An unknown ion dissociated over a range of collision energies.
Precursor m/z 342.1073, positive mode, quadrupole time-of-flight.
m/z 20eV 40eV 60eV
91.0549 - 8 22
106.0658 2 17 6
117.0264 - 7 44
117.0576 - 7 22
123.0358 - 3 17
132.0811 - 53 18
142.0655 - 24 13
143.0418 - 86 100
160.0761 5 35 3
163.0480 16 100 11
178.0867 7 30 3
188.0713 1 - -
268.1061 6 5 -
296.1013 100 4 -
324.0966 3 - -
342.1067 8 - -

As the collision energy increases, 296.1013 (C14H13F3N3O+) gives way to 143.0418 (C6H5F2N2+) as the dominant ion.
Give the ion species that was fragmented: [M+H]+. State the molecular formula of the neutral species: C15H14F3N3O3. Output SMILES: CC(C(=O)Nc1cccc(CC(=O)O)c1)n1ccc(C(F)(F)F)n1. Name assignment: 2-(3-{2-[3-(trifluoromethyl)-1H-pyrazol-1-yl]propanamido}phenyl)acetic acid.
